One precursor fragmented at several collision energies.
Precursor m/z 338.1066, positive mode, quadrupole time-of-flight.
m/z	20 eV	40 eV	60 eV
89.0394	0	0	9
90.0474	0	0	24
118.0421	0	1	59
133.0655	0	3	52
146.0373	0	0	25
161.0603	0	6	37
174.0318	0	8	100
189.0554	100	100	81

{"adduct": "[M+H]+", "fragments": "189.0554 C11H9O3+, 161.0603 C10H9O2+, 146.0373 C9H6O2+, 133.0655 C9H9O+, 118.0421 C8H6O+", "formula": "C16H19NO5S", "smiles": "COc1ccc2oc(C)c(C(=O)NC3(C)CCS(=O)(=O)C3)c2c1", "name": "5-methoxy-2-methyl-N-(3-methyl-1,1-dioxo-1lambda6-thiolan-3-yl)-1-benzofuran-3-carboxamide"}
